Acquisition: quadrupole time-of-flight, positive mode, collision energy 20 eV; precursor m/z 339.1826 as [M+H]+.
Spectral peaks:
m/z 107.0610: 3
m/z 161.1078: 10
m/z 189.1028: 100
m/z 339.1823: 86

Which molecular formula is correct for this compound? C19H22N4O2. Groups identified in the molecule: amide; benzene ring; pyridine; piperidine. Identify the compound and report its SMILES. CC(=O)Nc1cccc(NC(=O)C2CCN(c3ccccn3)CC2)c1.
